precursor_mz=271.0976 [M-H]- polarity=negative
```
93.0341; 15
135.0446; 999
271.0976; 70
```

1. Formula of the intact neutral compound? C16H16O4
2. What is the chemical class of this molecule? Phenylpropanoids and polyketides / Linear 1,3-diarylpropanoids
3. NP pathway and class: Shikimates and Phenylpropanoids / Flavonoids / Chalcones
4. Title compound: Loureirin C
5. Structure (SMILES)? COc1cc(O)ccc1CCC(=O)c1ccc(O)cc1
6. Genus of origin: Dracaena
7. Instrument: Orbitrap ID-X
8. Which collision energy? NCE 30%
